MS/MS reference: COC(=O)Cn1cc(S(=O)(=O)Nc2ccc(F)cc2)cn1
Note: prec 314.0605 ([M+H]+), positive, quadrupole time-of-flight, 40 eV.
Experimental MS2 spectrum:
[(80.037, 18) = C4H4N2+ / (81.045, 12) = C4H5N2+ / (83.029, 10) / (108.032, 4) = C5H4N2O+ / (110.040, 100) = C6H5FN+ / (111.048, 46) / (122.040, 5) / (123.048, 15) / (124.056, 26) / (130.992, 5) / (135.048, 4) / (136.056, 11) / (140.059, 53) / (146.041, 6) / (161.052, 21) / (163.069, 9) / (188.063, 3) / (190.077, 4) / (203.013, 5) = C6H7N2O4S+ / (254.040, 33) = C10H9FN3O2S+]
Ion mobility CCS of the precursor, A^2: 170.0
